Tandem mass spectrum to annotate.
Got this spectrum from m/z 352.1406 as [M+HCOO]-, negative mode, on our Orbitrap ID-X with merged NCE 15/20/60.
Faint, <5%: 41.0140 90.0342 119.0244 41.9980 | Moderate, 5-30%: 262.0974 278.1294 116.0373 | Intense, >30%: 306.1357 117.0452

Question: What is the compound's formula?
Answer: C17H17N5O
Question: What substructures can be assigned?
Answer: amide, benzene ring
Question: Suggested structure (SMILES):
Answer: CC(C)c1ccc(NC(=O)c2cccc(-n3cnnn3)c2)cc1
